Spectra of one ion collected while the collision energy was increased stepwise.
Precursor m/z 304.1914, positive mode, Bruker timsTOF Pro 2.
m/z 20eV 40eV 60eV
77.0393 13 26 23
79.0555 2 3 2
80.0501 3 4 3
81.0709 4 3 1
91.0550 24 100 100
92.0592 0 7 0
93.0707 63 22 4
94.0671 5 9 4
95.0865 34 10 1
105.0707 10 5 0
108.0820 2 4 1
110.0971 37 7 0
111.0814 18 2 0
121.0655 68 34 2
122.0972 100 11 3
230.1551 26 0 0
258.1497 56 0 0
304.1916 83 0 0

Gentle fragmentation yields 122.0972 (C8H12N+) as the main ion, while stronger fragmentation makes 91.0550 (C7H7+) the main ion.
Adduct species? [M+H]+. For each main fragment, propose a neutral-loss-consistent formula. 258.1497 C16H20NO2+, 230.1551 C15H20NO+, 122.0972 C8H12N+, 121.0655 C8H9O+, 111.0814 C7H11O+, 110.0971 C7H12N+, 95.0865 C7H11+, 93.0707 C7H9+. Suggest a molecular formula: C18H25NO3. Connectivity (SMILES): CCOC1CC(NC(=O)COc2ccccc2C)C12CCC2.
